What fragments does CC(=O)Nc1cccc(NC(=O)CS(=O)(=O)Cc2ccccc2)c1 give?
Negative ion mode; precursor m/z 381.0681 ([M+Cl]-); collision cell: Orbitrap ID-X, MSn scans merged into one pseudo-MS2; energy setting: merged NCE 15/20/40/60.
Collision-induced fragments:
(345.090 57) <C17H17N2O4S->
(175.051 100) <C9H7N2O2->
(133.041 66) <C7H5N2O->
(103.957 3) <C2O3S->
(79.957 3) <O3S->
(63.962 22) <O2S->
(41.998 42) <CNO->
